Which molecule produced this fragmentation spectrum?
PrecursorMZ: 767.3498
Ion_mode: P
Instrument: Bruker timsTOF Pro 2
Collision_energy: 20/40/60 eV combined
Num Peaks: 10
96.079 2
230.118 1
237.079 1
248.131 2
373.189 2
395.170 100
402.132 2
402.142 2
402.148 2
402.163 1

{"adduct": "[2M+Na]+", "formula": "C19H24N4O4", "smiles": "COCc1cc(N(C)C2CCN(c3cc(OC)cc(OC)c3)C2=O)ncn1", "name": "1-(3,5-dimethoxyphenyl)-3-{[6-(methoxymethyl)pyrimidin-4-yl](methyl)amino}pyrrolidin-2-one"}
